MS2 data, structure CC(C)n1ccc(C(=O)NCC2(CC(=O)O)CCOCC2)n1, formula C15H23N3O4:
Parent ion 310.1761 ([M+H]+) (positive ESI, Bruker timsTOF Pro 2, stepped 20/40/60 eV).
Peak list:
95.024:98[C4H3N2O+] 137.072:100[C7H9N2O+] 292.166:25[C15H22N3O3+] 310.177:13[C15H24N3O4+]
Collision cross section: 173.4
